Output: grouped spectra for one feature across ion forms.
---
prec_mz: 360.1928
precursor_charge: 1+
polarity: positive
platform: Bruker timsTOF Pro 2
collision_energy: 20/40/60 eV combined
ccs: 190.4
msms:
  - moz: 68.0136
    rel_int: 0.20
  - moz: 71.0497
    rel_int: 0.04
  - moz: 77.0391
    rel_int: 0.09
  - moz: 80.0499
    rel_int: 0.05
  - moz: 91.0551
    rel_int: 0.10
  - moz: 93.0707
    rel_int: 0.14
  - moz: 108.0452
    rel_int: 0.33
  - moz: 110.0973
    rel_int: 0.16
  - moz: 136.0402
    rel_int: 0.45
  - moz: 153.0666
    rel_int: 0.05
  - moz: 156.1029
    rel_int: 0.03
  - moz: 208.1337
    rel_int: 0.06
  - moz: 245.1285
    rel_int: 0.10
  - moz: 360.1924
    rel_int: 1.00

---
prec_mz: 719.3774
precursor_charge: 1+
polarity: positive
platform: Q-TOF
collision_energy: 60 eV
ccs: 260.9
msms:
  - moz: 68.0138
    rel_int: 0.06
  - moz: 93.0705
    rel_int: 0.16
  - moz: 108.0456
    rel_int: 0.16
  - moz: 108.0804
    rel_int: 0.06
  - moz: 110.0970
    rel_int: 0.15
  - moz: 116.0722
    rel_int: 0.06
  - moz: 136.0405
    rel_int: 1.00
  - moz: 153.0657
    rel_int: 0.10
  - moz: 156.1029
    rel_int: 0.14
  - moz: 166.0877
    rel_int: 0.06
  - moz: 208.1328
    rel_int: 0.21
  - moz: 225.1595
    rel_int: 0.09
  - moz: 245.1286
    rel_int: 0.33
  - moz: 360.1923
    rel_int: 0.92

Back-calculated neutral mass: 359.1855 from 360.1928 as [M+H]+, 359.1851 from 719.3774 as [2M+H]+.
Empirical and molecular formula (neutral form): C19H25N3O4
What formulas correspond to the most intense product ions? from the [2M+H]+ precursor, 360.1923 C19H26N3O4+, 245.1286 C14H17N2O2+, 208.1328 C12H18NO2+, 136.0405 C7H6NO2+, 108.0456 C6H6NO+
Elucidated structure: C1C(NC(=O)C2(OC)CC2)CC2CCC1N2C(=O)c1conc1C1CC1
